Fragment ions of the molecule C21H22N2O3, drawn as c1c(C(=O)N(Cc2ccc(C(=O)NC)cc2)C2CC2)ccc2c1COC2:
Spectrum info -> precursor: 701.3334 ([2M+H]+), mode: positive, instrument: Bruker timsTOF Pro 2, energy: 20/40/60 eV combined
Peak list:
strong (>30%): 147.0445 [C9H7O2+] 351.1711 [C21H23N2O3+]
medium (5-30%): 119.0495 [C8H7O+] 148.0763 [C9H10NO+] 174.0918 [C11H12NO+]
weak (<5%): 120.0811 [C8H10N+] 320.1279 [C20H18NO3+]
CCS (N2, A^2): 257.9
